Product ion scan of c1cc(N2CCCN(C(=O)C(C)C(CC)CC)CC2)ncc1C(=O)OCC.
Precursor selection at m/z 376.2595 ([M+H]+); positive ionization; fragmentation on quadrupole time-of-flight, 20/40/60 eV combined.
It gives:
99.117 Th, 3 [C7H15+]
151.051 Th, 9 [C7H7N2O2+]
165.067 Th, 6 [C8H9N2O2+]
179.082 Th, 17 [C9H11N2O2+]
193.098 Th, 10 [C10H13N2O2+]
204.114 Th, 3 [C11H14N3O+]
207.113 Th, 12 [C11H15N2O2+]
222.124 Th, 2 [C11H16N3O2+]
250.156 Th, 34 [C13H20N3O2+]
330.217 Th, 4 [C19H28N3O2+]
376.260 Th, 100 [C21H34N3O3+]
Collision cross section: 192.2
